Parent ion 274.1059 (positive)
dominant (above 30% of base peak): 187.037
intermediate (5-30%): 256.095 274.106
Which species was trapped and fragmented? [M+H]+
Determine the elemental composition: C13H14F3NO2
In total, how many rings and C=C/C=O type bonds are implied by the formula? 6
Predicted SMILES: C1(O)CC(NC(=O)c2ccc(C)c(C(F)(F)F)c2)C1
Identify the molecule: 4-methyl-N-[(1s,3s)-3-hydroxycyclobutyl]-3-(trifluoromethyl)benzamide
Instrument: Bruker timsTOF Pro 2
Energy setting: 20 eV
